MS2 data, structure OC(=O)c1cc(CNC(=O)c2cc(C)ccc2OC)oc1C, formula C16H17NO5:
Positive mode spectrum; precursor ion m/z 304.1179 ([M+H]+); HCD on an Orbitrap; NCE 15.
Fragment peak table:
(149.0592,100%) = C9H9O2+,(139.0386,31%) = C7H7O3+,(166.0859,13%) = C9H12NO2+,(178.0860,6%) = C10H12NO2+,(304.1181,3%) = C16H18NO5+.
